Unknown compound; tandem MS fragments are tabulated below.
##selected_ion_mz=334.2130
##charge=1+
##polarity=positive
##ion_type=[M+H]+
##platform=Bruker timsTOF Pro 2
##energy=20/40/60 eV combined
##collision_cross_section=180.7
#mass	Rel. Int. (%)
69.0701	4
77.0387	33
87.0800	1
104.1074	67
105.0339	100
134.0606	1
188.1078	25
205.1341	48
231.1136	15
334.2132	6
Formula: C18H27N3O3
Smiles: CC(C)C(CO)NC(=O)NC1CCN(C(=O)c2ccccc2)CC1
Name: 1-(1-benzoylpiperidin-4-yl)-3-[(2S)-1-hydroxy-3-methylbutan-2-yl]urea
